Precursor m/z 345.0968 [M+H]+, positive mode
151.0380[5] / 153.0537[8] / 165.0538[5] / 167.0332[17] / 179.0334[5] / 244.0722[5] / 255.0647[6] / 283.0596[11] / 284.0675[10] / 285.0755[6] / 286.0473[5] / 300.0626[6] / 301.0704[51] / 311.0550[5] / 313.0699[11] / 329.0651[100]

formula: C18H16O7
class: Phenylpropanoids and polyketides / Flavonoids
np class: Shikimates and Phenylpropanoids / Flavonoids
smiles: c1cc(OC)c(OC)cc1-c1oc2cc(OC)cc(O)c2c(=O)c1O
name: Quercetin 3',4',7-trimethyl ether
reported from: Dasiphora fruticosa
instrument: Orbitrap ID-X
collision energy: NCE 60
